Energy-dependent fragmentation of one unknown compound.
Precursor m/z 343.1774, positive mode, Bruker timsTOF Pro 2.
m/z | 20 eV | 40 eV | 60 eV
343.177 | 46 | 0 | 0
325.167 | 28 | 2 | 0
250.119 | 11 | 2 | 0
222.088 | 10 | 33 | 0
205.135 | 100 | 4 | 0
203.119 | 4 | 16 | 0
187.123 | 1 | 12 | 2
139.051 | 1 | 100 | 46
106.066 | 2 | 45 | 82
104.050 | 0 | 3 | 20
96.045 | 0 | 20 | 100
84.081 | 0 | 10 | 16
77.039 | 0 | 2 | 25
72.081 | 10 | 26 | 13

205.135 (C12H17N2O+) dominates at low energy and 96.045 (C5H6NO+) at high energy.
ADDUCT	[M+H]+
FRAGMENTS	325.167 C18H21N4O2+; 250.119 C12H16N3O3+; 222.088 C10H12N3O3+; 205.135 C12H17N2O+; 203.119 C12H15N2O+; 187.123 C12H15N2+; 139.051 C6H7N2O2+; 106.066 C7H8N+
FORMULA	C18H22N4O3
SMILES	c1ccccc1N1CCC(N(CC)C(=O)NCc2cc(C)on2)C1=O
